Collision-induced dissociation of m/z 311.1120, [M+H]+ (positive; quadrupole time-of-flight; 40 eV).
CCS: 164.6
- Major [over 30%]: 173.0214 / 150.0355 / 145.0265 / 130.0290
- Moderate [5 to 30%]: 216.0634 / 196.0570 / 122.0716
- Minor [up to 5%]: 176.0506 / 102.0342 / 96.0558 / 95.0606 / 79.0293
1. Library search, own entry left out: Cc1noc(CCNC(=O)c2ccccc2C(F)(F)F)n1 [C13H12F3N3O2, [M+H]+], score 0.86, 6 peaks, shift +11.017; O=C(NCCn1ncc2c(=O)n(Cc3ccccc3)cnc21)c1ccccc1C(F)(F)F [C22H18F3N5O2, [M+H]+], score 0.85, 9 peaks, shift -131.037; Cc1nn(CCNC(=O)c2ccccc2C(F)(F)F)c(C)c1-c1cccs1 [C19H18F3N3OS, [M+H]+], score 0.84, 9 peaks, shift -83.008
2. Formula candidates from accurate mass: C14H13F3N4O (+1.9 ppm), C16H19FO3S (+2.7 ppm), C13H18ClF3N2O (-4.0 ppm), C8H16ClFN8O2 (-6.9 ppm); 49 CHNOPSFCl formulas within 10 ppm
3. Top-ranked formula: C14H13F3N4O
4. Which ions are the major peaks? 216.0634 C10H9F3NO+; 196.0570 C10H8F2NO+; 173.0214 C8H4F3O+; 150.0355 C8H5FNO+; 145.0265 C7H4F3+; 130.0290 C8H4NO+; 122.0716 C6H8N3+; 102.0342 C7H4N+
5. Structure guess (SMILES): O=C(NCCNc1cnccn1)c1ccccc1C(F)(F)F
6. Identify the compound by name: N-{2-[(pyrazin-2-yl)amino]ethyl}-2-(trifluoromethyl)benzamide
